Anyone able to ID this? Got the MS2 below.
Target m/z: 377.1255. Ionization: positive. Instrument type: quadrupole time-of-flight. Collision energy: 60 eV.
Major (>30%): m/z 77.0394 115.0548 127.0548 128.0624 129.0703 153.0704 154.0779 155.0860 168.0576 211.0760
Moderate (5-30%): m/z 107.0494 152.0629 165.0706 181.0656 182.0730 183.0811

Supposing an [M+H]+ ion, M works out to 377.1255 - 1.0073 = 376.1182 Da.
Q: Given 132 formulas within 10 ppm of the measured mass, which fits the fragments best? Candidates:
C17H17FN4O5 -0.2 ppm, 100%
C13H16N10O2S +1.0 ppm, 100%
C18H21N2O5P -1.6 ppm, 100%
C20H16N4O4 +2.8 ppm, 100%
Tied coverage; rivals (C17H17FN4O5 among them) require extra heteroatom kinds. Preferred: C20H16N4O4, +2.8 ppm, RDBE 15.
Observed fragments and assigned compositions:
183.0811 C13H11O+, loss of C7H6N4O3
181.0656 C13H9O+, loss of C7H8N4O3
165.0706 C13H9+, loss of C7H8N4O4
155.0860 C12H11+, loss of C8H6N4O4
154.0779 C12H10+, loss of C8H7N4O4
153.0704 C12H9+, loss of C8H8N4O4
152.0629 C12H8+, loss of C8H9N4O4
107.0494 C7H7O+, loss of C13H10N4O3
77.0394 C6H5+, loss of C14H12N4O4; phenyl
Rough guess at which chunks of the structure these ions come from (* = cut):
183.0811 *c1ccc(Oc2ccccc2)cc1C
181.0656 *c1ccc(Oc2ccccc2)cc1C
107.0494 *Oc1ccc(*)c(C)c1
77.0394 *c1ccccc1
Output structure Cc1cc(Oc2ccccc2)ccc1-c1nc(-c2cn(C)c(=O)[nH]c2=O)no1, formula C20H16N4O4.
